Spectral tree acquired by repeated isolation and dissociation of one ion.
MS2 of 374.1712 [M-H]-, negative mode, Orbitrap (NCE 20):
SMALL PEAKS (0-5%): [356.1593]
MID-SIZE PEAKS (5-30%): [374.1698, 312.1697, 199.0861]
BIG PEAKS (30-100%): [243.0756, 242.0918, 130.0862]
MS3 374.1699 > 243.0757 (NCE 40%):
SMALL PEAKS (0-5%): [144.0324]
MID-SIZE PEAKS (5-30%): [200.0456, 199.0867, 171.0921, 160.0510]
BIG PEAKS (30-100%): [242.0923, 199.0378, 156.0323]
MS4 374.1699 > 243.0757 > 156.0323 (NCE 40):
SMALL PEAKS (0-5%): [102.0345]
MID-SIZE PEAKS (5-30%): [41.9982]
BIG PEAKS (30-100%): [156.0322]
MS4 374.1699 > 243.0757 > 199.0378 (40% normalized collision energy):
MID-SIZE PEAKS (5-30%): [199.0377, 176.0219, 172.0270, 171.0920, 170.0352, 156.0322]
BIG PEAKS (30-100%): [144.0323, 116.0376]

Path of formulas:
C19H24N3O5- -(C6H13NO2)-> C13H11N2O3- -(C4H7O2)-> C9H4N2O-
FORMULA: C19H25N3O5
SMILES: CCC(C)C(NC(=O)C(C(C)C)n1c(=O)[nH]c2ccccc2c1=O)C(=O)O
NAME: EiM07-17671
